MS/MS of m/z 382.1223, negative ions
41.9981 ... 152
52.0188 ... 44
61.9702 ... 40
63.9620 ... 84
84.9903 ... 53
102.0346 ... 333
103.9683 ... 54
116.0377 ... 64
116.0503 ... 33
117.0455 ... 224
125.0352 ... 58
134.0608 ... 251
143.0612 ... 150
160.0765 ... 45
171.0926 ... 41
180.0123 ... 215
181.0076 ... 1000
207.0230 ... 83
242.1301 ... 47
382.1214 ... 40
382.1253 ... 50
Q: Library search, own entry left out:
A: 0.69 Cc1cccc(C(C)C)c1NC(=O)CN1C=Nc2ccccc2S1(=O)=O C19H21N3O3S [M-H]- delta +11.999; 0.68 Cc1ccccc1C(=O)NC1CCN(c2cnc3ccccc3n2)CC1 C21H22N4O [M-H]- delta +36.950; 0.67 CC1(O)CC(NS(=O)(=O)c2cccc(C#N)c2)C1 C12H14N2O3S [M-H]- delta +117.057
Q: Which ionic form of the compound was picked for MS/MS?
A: [M-H]-
Q: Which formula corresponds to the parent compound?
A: C20H21N3O3S
Q: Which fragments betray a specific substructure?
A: 41.9981 = cyanate
Q: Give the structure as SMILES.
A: Cc1ccc(C(=O)N2CCC(N=C3NS(=O)(=O)c4ccccc43)CC2)cc1
Q: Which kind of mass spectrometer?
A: Orbitrap ID-X
Q: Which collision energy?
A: NCE 60%
